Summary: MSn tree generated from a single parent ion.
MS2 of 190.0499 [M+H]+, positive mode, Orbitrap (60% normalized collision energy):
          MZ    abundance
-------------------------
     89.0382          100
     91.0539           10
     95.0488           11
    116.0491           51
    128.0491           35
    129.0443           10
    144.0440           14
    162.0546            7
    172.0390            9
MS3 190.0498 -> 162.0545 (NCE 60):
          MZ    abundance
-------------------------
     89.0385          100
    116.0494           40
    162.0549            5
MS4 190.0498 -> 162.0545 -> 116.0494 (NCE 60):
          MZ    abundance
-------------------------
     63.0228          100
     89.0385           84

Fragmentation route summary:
C10H8NO3+ -(CO)-> C9H8NO2+ -(CH2O2)-> C8H6N+
MolecularFormula: C10H7NO3
Structure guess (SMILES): O=C(O)c1c[nH]c(=O)c2ccccc12
